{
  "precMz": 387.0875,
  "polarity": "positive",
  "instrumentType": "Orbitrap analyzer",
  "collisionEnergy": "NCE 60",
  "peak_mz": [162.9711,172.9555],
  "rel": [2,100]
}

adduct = [M+H]+
formula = C17H20Cl2N2O4
rdbe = 8
smiles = COC(=O)C(C)CNC(=O)C1CCCN1C(=O)c1cc(Cl)cc(Cl)c1
